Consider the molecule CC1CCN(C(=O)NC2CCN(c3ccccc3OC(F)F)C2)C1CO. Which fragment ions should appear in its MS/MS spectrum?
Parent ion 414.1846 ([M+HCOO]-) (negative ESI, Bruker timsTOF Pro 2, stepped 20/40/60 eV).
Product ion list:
**+++ (over 30%)** 368.1791
**++ (5 to 30%)** 300.1714 318.1817
**+ (up to 5%)** 203.0823
